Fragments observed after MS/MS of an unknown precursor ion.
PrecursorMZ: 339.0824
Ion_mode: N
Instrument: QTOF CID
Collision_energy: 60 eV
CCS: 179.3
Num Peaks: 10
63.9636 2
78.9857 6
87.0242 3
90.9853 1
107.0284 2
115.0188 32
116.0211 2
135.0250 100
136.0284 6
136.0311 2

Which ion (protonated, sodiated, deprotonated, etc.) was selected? [M-H]-
What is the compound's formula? C15H17FN2O4S
What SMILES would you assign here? O=C(NCCN1CCS(=O)(=O)CC1)c1cc2cc(F)ccc2o1
Structure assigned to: N-[2-(1,1-dioxo-1lambda6-thiomorpholin-4-yl)ethyl]-5-fluoro-1-benzofuran-2-carboxamide
